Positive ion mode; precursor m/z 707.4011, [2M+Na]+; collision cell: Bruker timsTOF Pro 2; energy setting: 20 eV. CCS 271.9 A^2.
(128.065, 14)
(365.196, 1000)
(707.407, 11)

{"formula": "C19H26N4O2", "precursor_ion": "C38H52N8NaO4+"}
